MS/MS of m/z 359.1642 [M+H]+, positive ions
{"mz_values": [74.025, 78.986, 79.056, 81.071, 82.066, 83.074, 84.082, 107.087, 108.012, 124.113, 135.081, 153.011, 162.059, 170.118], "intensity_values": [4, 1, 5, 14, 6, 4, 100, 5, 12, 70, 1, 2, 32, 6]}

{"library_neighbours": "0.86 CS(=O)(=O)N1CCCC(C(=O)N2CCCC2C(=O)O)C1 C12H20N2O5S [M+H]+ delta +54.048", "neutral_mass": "358.1562", "formula": "C16H26N2O5S", "fragments": "162.059 C6H12NO2S+, 124.113 C8H14N+, 84.082 C5H10N+", "name": "1-(1-methanesulfonylpiperidine-3-carbonyl)-octahydro-1H-indole-2-carboxylic acid", "smiles": "CS(=O)(=O)N1CCCC(C(=O)N2C(C(=O)O)CC3CCCCC32)C1", "instrument": "Bruker timsTOF Pro 2", "collision_energy": "60 eV", "ccs": "181.6"}
